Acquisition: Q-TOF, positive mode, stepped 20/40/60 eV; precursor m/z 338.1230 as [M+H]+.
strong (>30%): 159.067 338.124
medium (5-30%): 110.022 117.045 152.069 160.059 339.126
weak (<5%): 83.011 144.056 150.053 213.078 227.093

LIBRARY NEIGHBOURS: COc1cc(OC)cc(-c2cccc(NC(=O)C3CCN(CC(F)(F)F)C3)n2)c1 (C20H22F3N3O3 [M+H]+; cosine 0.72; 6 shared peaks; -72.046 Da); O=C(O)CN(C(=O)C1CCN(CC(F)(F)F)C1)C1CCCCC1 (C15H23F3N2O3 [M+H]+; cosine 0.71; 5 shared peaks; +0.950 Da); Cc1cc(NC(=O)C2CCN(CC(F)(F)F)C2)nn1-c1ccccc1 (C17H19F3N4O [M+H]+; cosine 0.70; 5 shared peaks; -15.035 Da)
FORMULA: C15H14F3N5O
SMILES: n1c(-c2nccc3[nH]ccc23)noc1C1CCN(CC(F)(F)F)C1
